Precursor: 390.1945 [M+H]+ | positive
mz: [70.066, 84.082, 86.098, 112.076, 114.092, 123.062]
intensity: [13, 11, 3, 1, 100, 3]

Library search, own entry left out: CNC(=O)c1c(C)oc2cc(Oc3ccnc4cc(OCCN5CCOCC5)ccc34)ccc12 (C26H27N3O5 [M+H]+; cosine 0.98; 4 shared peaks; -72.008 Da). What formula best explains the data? C19H24FN5O3. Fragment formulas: 114.092 C6H12NO+, 86.098 C5H12N+, 84.082 C5H10N+, 70.066 C4H8N+. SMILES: c1cn(CCN2CCOCC2)nc1NC(=O)N1CCOc2cc(F)ccc2C1. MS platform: Bruker timsTOF Pro 2. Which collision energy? 60 eV. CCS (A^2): 189.2.
